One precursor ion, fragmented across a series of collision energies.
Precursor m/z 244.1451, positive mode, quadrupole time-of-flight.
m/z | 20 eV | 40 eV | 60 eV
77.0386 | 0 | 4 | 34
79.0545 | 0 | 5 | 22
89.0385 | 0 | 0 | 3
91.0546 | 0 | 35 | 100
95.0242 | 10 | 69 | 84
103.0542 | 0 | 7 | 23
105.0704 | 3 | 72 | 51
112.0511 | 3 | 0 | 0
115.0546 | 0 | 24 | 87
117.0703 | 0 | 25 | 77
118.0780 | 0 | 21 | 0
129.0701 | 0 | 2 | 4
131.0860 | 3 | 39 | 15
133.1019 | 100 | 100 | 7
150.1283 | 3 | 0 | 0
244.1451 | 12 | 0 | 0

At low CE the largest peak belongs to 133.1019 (C10H13+); by high CE, 91.0546 (C7H7+) is largest.
{"adduct": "[M+H]+", "fragments": "133.1019 C10H13+; 131.0860 C10H11+; 118.0780 C9H10+; 117.0703 C9H9+; 115.0546 C9H7+; 105.0704 C8H9+; 103.0542 C8H7+; 95.0242 C4H3N2O+", "formula": "C14H17N3O", "smiles": "Cc1cc(C)cc(CCNC(=O)c2cc[nH]n2)c1"}
